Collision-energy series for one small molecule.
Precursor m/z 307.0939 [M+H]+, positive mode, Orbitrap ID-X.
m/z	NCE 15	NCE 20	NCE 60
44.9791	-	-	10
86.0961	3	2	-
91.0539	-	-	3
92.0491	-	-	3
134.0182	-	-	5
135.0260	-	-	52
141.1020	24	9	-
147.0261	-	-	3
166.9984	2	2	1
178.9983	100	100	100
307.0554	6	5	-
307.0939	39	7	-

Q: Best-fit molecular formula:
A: C15H18N2OS2
Q: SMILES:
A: O=C(NCc1cc(-c2ccsc2)cs1)NC1CCCC1
